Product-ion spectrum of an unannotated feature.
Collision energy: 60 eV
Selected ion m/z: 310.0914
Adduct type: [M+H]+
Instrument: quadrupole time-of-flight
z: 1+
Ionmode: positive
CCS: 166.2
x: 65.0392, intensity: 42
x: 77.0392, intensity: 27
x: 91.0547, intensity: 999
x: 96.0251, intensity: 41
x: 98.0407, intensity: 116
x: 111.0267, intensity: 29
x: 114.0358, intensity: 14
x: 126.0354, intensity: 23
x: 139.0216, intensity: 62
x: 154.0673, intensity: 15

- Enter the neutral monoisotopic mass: 309.0835
- What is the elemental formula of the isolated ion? C15H17FNO3S+
- Main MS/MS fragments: 139.0216 C7H7OS+, 98.0407 C5H5FN+, 96.0251 C5H3FN+, 91.0547 C7H7+
- Label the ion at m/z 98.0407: C5H5FN+
- Which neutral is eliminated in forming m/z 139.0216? C8H10FNO2
- Deduce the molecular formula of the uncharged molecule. C15H16FNO3S
- What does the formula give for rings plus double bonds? 8
- Substructures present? sulfone; benzene ring; pyridine; aryl fluoride
- Deduced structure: Cc1ccc(S(=O)(=O)CCCn2cc(F)ccc2=O)cc1
